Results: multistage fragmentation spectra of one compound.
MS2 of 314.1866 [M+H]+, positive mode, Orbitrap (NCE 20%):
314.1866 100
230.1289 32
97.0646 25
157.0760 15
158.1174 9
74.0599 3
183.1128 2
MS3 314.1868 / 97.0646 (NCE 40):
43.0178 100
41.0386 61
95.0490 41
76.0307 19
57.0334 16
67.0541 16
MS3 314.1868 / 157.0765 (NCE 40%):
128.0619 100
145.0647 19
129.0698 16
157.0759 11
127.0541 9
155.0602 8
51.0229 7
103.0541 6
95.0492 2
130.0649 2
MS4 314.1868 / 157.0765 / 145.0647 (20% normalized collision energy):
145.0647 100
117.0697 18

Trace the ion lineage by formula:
C18H24N3O2+, minus C12H15N3O gives C6H9O+
C18H24N3O2+, minus C8H15NO2 gives C10H9N2+
Question: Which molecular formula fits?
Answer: C18H23N3O2
Question: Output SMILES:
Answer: c1ccc(-c2cc(CN3CCOC4(CCCOC4)C3)[nH]n2)cc1
